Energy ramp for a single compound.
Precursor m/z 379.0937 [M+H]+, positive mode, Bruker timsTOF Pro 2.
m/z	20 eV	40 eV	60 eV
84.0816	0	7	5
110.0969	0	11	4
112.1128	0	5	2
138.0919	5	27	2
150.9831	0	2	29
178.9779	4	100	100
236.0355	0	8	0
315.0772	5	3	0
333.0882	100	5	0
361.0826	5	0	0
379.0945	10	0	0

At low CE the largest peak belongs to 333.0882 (C14H16F3N2O2S+); by high CE, 178.9779 (C6H2F3OS+) is largest.
- Label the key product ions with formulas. 333.0882 C14H16F3N2O2S+, 178.9779 C6H2F3OS+, 110.0969 C7H12N+
- Elemental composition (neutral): C15H17F3N2O4S
- Annotated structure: c1(C(=O)NC2CCN(C(C(=O)O)C(C)C)C2=O)cscc1C(F)(F)F
